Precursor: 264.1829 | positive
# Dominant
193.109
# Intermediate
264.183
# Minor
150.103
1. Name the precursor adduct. [M+H]+
2. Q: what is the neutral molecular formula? C13H21N5O
3. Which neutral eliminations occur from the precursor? C4H9N (pyrrolidine) to 193.109
4. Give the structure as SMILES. Cc1cc(CNC(=O)N2CCCC2)nc(N(C)C)n1
5. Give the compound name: N-{[2-(dimethylamino)-6-methylpyrimidin-4-yl]methyl}pyrrolidine-1-carboxamide
6. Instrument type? Bruker timsTOF Pro 2
7. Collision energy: 20 eV
8. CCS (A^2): 161.6
